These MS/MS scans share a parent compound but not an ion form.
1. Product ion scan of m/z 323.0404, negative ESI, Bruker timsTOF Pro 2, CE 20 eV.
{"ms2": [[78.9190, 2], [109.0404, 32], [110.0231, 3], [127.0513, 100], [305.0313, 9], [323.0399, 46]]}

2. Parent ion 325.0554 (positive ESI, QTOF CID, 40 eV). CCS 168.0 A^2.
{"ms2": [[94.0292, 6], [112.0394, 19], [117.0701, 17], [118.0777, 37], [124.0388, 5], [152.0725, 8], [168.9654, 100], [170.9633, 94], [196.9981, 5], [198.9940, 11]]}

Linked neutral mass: 324.0477 from 323.0404 as [M-H]-, 324.0481 from 325.0554 as [M+H]+
- Predicted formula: C14H17BrN2O2
- What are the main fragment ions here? from the [M-H]- precursor, 305.0313 C14H14BrN2O-, 127.0513 C5H7N2O2-, 109.0404 C5H5N2O-
- What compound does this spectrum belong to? rac-(1R,2S)-N1-[2-(4-bromophenyl)propyl]cyclopropane-1,2-dicarboxamide
- SMILES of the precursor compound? CC(CNC(=O)C1CC1C(N)=O)c1ccc(Br)cc1
